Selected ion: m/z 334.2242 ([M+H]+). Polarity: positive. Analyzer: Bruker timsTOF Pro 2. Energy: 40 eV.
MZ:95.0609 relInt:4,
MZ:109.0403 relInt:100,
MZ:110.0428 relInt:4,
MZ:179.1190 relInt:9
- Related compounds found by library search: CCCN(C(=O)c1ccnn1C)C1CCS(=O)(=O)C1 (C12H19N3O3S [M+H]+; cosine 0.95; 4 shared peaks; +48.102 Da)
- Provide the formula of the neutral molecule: C17H27N5O2
- What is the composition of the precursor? C17H28N5O2+
- Identify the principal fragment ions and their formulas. 179.1190 C10H15N2O+; 109.0403 C5H5N2O+; 95.0609 C5H7N2+
- What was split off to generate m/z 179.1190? C7H13N3O
- Structure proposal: n1(C(CC)CC)ncc(C(=O)NC(CO)Cc2cnn(C)c2)c1C
